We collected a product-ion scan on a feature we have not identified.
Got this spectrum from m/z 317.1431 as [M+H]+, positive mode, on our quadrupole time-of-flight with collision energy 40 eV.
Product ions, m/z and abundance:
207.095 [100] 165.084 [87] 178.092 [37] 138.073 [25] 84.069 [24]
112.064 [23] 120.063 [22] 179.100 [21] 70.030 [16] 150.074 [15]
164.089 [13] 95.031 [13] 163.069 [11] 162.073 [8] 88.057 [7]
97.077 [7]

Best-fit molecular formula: C13H18F2N4O3. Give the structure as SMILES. O=C(c1nc(C2CC2)no1)N1CCN(CC(F)(F)CO)CC1.
